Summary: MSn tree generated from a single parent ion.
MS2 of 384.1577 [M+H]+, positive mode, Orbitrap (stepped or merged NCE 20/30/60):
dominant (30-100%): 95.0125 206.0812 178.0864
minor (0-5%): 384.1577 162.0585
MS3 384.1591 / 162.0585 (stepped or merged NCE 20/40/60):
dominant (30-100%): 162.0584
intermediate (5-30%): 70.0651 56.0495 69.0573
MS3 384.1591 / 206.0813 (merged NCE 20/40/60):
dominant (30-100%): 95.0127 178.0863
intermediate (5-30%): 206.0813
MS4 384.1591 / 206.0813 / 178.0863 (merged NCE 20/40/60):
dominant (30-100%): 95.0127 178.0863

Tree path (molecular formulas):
C17H26N3O5S+, minus C11H14N2O3 gives C6H12NO2S+
C17H26N3O5S+, minus C6H14N2O2S gives C11H12NO3+, minus CO gives C10H12NO2+
FORMULA: C17H25N3O5S
SMILES: O=C(NCCN1CCS(=O)(=O)CC1)C1CCCCN1C(=O)c1ccco1
